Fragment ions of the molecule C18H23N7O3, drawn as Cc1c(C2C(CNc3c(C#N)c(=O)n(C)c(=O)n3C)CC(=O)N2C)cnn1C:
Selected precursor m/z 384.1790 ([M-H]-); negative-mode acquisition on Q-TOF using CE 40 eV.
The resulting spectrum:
[79.0297,6] "C4H3N2-"
[122.0366,2] "C5H4N3O-"
[164.0464,2] "C7H6N3O2-"
[177.0416,16] "C7H5N4O2-"
[179.0572,36] "C7H7N4O2-"
[192.0640,6]
[213.1147,5]
[229.1089,7]
[270.1356,72] "C14H16N5O-"
[327.1575,2] "C16H19N6O2-"
[384.1782,100] "C18H22N7O3-"
CCS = 191.6
